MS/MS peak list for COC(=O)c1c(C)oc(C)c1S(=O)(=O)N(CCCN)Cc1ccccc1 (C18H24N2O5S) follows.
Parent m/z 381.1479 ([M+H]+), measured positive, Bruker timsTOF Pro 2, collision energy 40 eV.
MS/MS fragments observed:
91.055:100[C7H7+] 214.018:12[C8H8NO4S+] 217.018:6[C8H9O5S+] 228.033:2[C9H10NO4S+] 242.049:3[C10H12NO4S+]
